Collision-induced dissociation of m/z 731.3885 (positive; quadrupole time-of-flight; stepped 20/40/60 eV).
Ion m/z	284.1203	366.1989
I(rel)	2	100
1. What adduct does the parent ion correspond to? [2M+H]+
2. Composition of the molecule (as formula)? C22H24FN3O
